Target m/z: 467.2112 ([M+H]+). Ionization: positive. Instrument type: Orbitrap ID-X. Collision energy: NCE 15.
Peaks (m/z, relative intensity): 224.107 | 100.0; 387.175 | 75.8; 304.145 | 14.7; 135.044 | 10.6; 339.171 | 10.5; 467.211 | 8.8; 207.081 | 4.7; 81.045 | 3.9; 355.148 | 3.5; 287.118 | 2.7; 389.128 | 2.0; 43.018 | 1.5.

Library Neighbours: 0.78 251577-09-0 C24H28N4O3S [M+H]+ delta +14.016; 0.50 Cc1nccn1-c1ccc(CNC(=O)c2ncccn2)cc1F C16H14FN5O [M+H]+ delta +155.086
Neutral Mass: 466.2039
Formula: C25H30N4O3S
Smiles: COC(=O)C(CCSC)NC(=O)c1ccc(CNCc2cnc[nH]2)cc1-c1ccccc1C
